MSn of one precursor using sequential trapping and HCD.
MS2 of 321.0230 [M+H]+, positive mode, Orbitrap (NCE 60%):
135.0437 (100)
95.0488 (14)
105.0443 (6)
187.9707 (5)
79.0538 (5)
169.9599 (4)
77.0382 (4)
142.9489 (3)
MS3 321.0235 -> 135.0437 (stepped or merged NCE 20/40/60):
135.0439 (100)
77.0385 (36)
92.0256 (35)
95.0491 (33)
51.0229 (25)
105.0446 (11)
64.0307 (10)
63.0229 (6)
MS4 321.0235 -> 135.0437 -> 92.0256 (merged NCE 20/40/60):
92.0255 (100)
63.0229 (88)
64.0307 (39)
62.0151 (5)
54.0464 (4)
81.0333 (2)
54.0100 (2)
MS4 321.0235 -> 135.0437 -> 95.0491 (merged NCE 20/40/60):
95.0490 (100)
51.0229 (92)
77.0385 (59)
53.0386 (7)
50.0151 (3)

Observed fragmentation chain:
C14H14BrN2O2+ -(C6H7BrN2)-> C8H7O2+ -(C2H3O)-> C6H4O+
C14H14BrN2O2+ -(C6H7BrN2)-> C8H7O2+ -(C2O)-> C6H7O+
FORMULA	C14H13BrN2O2
SMILES	COc1ccccc1C(=O)Nc1ccc(Br)c(C)n1
